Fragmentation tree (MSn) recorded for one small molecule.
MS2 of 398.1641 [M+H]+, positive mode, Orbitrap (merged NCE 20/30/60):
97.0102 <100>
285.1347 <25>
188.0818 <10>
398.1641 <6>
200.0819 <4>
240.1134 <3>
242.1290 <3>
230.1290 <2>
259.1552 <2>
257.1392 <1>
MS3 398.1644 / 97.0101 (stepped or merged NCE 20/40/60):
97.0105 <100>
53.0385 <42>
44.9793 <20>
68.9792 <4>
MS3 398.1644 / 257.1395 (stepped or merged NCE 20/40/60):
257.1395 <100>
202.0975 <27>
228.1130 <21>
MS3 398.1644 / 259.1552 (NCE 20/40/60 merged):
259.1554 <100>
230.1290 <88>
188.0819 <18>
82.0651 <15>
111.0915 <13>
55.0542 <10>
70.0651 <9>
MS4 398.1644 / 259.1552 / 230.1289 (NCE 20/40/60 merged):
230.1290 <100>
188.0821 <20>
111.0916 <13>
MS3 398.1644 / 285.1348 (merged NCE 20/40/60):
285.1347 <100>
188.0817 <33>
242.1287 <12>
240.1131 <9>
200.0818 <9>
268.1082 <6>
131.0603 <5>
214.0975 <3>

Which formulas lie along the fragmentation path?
C20H24N5O2S+, minus C15H19N5O2 gives C5H5S+
C20H24N5O2S+, minus C6H7NOS gives C14H17N4O+
C20H24N5O2S+, minus C6H5NOS gives C14H19N4O+, minus CH3N gives C13H16N3O+
C20H24N5O2S+, minus C5H7NS gives C15H17N4O2+
FORMULA: C20H23N5O2S
SMILES: Cn1nc(C2CCCN(C(=O)NCc3cccs3)C2)n(-c2ccccc2)c1=O
